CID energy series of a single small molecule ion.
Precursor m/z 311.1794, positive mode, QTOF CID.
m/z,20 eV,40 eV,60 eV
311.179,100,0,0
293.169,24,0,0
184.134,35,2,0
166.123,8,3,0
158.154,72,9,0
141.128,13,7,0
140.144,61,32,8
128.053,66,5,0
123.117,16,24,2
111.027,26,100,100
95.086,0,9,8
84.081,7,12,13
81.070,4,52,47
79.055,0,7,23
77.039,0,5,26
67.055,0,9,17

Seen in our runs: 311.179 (C16H27N2O2S+) tops the low-energy scan, 111.027 (C6H7S+) tops the high-energy scan.
{"adduct": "[M+H]+", "fragments": "293.169 C16H25N2OS+; 184.134 C10H18NO2+; 158.154 C9H20NO+; 141.128 C9H17O+; 140.144 C9H18N+; 128.053 C6H10NS+; 123.117 C9H15+; 111.027 C6H7S+", "formula": "C16H26N2O2S", "smiles": "CC(C)CC1(CO)CCCN1C(=O)NCCc1ccsc1"}
